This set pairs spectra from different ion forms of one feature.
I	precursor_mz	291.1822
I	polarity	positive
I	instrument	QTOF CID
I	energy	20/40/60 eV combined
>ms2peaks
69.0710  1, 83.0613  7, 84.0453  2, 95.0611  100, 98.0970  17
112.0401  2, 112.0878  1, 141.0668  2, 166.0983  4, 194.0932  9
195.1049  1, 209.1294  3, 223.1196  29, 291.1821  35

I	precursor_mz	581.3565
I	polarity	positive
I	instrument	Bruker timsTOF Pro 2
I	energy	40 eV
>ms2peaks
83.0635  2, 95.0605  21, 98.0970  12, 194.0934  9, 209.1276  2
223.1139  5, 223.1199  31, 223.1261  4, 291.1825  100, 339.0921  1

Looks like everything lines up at 290.1749 from 291.1822 as [M+H]+, 290.1746 from 581.3565 as [2M+H]+ neutral.
What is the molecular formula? C15H22N4O2. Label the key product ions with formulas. from the [2M+H]+ precursor, 291.1825 C15H23N4O2+; 223.1199 C10H15N4O2+; 194.0934 C9H12N3O2+; 98.0970 C6H12N+; 95.0605 C5H7N2+. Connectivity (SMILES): Cn1nccc1CNC(=O)C1CC(=O)N(C2CCCC2)C1.
